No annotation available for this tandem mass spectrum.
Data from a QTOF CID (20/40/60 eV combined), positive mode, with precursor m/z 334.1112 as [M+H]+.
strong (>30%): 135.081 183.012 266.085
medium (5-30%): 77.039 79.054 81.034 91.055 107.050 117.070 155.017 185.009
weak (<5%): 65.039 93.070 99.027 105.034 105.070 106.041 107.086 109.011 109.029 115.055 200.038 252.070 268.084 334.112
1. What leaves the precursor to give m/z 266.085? C4H4O
2. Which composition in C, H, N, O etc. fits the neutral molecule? C17H19NO4S
3. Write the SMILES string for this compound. c1cc(C(=O)N2CCCCC2c2ccco2)cc(S(C)(=O)=O)c1
